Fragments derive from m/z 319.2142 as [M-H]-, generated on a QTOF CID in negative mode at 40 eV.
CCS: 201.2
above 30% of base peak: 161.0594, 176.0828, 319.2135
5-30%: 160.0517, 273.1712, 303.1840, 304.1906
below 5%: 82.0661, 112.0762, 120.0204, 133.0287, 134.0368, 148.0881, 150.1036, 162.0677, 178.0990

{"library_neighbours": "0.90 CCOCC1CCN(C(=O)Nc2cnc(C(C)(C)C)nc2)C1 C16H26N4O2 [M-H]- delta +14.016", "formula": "C17H28N4O2", "fragments": "304.1906 C16H24N4O2-, 303.1840 C16H23N4O2-, 273.1712 C15H21N4O-, 176.0828 C9H10N3O-, 160.0517 C8H6N3O-", "neutral_losses": "CH3 (a methyl radical) to 304.1906, C2H6O (ethanol) to 273.1712", "name": "N-(2-tert-butylpyrimidin-5-yl)-3-(ethoxymethyl)piperidine-1-carboxamide", "smiles": "CCOCC1CCCN(C(=O)Nc2cnc(C(C)(C)C)nc2)C1"}
